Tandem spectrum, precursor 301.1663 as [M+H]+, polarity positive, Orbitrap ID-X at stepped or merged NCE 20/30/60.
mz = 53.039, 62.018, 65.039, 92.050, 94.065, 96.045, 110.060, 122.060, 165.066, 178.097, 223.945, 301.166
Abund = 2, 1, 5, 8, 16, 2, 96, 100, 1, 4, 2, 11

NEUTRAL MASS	300.1586
FRAGMENTS	178.097 C9H12N3O+; 122.060 C7H8NO+; 110.060 C6H8NO+; 94.065 C6H8N+; 92.050 C6H6N+
FORMULA	C16H20N4O2
GROUPS	amide, methoxy, pyridine, pyrazole
NAME	N-[(2-METHOXYPYRIDIN-3-YL)METHYL]-N-METHYL-4,5,6,7-TETRAHYDRO-1H-INDAZOLE-3-CARBOXAMIDE
SMILES	COc1ncccc1CN(C)C(=O)c1n[nH]c2c1CCCC2
